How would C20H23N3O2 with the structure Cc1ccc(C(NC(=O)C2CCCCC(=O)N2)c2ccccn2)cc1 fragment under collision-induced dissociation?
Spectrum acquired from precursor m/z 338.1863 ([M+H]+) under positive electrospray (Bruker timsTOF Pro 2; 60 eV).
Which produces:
166.066 <3> C12H8N+
167.074 <100> C12H9N+
180.082 <3> C13H10N+
181.089 <7> C13H11N+
182.097 <11> C13H12N+
CCS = 184.6
